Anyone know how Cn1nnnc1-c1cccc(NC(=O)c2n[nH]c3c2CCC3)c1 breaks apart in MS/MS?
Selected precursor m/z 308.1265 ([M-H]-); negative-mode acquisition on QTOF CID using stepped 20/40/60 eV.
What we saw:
mz,intensity,formula
104.038,2,C6H4N2-
105.045,3,C6H5N2-
107.062,10,C6H7N2-
131.049,7,
158.036,4,
208.063,3,
208.088,2,C13H10N3-
236.058,13,
237.115,2,
251.094,12,
264.090,27,
265.103,6,
280.121,13,
308.127,100,C15H14N7O-
